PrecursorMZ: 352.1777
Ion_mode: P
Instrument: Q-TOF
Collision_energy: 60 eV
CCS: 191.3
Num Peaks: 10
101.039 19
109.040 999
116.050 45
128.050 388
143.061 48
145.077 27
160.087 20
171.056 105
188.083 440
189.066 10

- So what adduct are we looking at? [M+H]+
- Which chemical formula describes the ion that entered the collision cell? C19H22N5O2+
- Can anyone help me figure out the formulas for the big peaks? 188.083 C10H10N3O+; 171.056 C10H7N2O+; 143.061 C9H7N2+; 128.050 C9H6N+; 109.040 C5H5N2O+
- Identify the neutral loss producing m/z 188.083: C9H12N2O
- Best-fit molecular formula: C19H21N5O2
- Note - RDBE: 12
- What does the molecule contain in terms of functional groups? amide; benzene ring; pyridine; pyrazole
- SMILES: Cc1cc(C(=O)Nc2cc(C(N)=O)c3ccccc3n2)nn1C(C)(C)C
